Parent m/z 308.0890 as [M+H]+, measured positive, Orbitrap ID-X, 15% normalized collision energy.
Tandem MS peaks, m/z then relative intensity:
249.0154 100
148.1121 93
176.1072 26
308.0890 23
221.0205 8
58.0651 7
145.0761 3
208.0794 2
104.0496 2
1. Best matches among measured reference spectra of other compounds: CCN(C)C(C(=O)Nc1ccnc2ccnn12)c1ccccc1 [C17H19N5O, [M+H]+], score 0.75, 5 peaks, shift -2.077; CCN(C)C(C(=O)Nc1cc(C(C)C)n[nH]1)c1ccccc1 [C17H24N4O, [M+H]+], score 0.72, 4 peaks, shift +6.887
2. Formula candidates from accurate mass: C6H19ClFN7S2 (+0.4 ppm), C14H17N3OS2 (+1.4 ppm), C10H18Cl2F3N3 (-4.1 ppm); 31 CHNOPSFCl formulas within 5 ppm
3. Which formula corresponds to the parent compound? C14H17N3OS2
4. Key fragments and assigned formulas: 249.0154 C11H9N2OS2+; 176.1072 C11H14NO+; 148.1121 C10H14N+
5. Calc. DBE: 8
6. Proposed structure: Cc1nnc(SC(C(=O)NC(C)C)c2ccccc2)s1
